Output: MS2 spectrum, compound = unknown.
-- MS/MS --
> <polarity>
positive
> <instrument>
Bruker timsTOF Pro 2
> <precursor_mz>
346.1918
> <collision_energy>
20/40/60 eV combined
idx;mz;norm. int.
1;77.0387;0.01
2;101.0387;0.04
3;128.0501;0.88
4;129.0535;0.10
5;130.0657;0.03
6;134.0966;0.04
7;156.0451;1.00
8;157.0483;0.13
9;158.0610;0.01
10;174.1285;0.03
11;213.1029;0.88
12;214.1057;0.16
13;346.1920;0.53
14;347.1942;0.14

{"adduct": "[M+H]+", "formula": "C22H23N3O", "groups": "amide; tertiary amine; benzene ring; pyridine", "smiles": "CC(CNC(=O)c1cccc2ncccc12)N1CCc2ccccc2C1"}
